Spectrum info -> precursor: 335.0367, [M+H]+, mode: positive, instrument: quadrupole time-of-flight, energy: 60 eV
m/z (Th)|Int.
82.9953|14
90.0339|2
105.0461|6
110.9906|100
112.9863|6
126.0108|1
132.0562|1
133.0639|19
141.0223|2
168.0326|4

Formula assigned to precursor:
C14H12ClN4O2S+
Label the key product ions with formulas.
168.0326 C7H7ClN3+; 110.9906 C5H3OS+; 82.9953 C4H3S+
Give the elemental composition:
C14H11ClN4O2S
Molecular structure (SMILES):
O=C(CNC(=O)c1ccsc1)Nc1n[nH]c2c(Cl)cccc12
Molecule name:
N-(7-chloro-1H-indazol-3-yl)-2-[(thiophen-3-yl)formamido]acetamide
